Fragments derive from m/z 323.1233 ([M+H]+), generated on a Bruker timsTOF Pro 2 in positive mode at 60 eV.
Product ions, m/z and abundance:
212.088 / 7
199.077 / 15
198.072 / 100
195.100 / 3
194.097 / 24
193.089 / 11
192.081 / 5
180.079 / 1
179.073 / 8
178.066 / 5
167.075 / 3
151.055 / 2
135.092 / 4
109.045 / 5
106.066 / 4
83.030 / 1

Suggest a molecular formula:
C16H19FN2O2S
What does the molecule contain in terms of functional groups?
tertiary amine, aniline nitrogen, sulfonamide, benzene ring, aryl fluoride
Please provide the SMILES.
Cc1ccc(S(=O)(=O)Nc2ccccc2CN(C)C)c(F)c1
